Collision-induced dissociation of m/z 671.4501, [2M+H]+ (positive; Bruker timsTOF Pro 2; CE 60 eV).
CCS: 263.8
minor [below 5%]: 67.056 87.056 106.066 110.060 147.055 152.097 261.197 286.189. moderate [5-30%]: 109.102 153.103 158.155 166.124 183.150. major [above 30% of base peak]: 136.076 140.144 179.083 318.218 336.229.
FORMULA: C18H29N3O3
FRAGMENTS: 318.218 C18H28N3O2+; 179.083 C9H11N2O2+; 140.144 C9H18N+
SMILES: COc1cnccc1C(C)NC(=O)N(C)CC1(O)CCCCCC1
